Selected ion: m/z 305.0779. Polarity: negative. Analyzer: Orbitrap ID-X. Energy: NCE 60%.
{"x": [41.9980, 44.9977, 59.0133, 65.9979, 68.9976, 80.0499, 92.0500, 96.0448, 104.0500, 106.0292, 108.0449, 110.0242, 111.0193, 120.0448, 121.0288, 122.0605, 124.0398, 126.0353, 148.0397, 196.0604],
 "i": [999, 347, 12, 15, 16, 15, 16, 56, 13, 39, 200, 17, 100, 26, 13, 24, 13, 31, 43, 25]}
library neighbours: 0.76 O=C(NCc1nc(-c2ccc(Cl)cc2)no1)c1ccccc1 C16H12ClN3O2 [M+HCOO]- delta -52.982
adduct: [M+HCOO]-
neutral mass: 260.0808
candidate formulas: C10H16ClF3O2 (+2.3 ppm), C9H16F3O3P (+3.0 ppm), C6H18ClN4O3P (-3.1 ppm), C10H13FN2O5 (-4.4 ppm); 12 CHNOPSFCl formulas within 5 ppm
formula: C10H13FN2O5
precursor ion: C11H14FN2O7-
class: Pyrimidine nucleosides / Pyrimidine 2-deoxyribonucleosides
smiles: CC1(F)C(O)C(CO)OC1n1ccc(=O)[nH]c1=O
